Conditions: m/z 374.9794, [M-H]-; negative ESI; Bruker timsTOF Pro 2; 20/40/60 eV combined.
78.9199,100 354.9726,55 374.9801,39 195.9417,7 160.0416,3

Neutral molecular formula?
C16H10BrFN2O3
Peak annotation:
354.9726 C16H8BrN2O3-; 78.9199 Br-
Neutral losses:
FH (hydrogen fluoride) to 354.9726
Telltale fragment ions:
78.9199 = bromide
Structure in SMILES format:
CN1C(=O)c2ccc(C(=O)Nc3ccc(Br)cc3F)cc2C1=O
